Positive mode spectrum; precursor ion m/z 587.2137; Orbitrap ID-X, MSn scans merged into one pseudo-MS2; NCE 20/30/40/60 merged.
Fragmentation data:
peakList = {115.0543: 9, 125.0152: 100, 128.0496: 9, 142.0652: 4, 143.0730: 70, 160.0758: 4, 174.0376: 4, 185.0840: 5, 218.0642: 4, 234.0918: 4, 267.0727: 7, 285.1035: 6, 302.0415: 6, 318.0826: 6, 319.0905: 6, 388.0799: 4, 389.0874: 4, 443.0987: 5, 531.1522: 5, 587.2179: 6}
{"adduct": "[M+H]+", "neutral_mass": "586.2057", "precursor_ion": "C34H36ClN2O3S+", "fragments": "531.1522 C30H28ClN2O3S+; 443.0987 C26H20ClN2OS+; 143.0730 C10H9N+; 128.0496 C9H6N+; 125.0152 C7H6Cl+", "neutral_losses": "C4H8 (butene) to 531.1522", "diagnostic_ions": "125.0152 = chlorobenzyl", "formula": "C34H35ClN2O3S", "rdbe": "18", "class": "Organoheterocyclic compounds / Quinolines and derivatives", "groups": "carboxylic acid; thioether; benzene ring; pyridine; indole; aryl chloride", "smiles": "CC(C)(C)Sc1c(CC(C)(C)C(=O)O)n(Cc2ccc(Cl)cc2)c2ccc(OCc3ccc4ccccc4n3)cc12", "name": "Quiflapon"}
